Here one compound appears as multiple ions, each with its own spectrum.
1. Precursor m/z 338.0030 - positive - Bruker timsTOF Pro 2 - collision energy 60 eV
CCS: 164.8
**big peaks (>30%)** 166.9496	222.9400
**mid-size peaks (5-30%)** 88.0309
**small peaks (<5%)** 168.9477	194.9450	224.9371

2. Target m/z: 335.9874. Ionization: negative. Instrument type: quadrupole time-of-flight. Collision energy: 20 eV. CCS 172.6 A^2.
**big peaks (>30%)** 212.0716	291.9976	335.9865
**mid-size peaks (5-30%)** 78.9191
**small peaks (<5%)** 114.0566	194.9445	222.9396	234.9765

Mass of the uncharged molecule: 336.9957 from 338.0030 as [M+H]+, 336.9947 from 335.9874 as [M-H]-.
{"formula": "C14H12BrNO4", "fragments": "from the [M-H]- precursor, 291.9976 C13H11BrNO2-; 212.0716 C13H10NO2-; 194.9445 C8H4BrO-; 78.9191 Br-", "smiles": "O=C(O)C1CCCN1C(=O)c1cc2cccc(Br)c2o1"}
